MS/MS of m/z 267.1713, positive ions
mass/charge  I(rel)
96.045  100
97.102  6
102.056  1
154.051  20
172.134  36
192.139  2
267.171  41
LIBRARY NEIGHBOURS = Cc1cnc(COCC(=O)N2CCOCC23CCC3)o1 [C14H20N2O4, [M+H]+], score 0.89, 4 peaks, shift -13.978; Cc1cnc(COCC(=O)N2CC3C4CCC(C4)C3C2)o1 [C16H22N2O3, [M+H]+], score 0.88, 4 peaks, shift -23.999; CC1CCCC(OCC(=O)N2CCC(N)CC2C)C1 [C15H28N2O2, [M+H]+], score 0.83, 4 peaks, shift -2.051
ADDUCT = [M+H]+
FORMULA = C14H22N2O3
RDBE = 5
SMILES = Cc1cnc(COCC(=O)N2C(C)CCC2(C)C)o1
INSTRUMENT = Bruker timsTOF Pro 2
COLLISION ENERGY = 20/40/60 eV combined
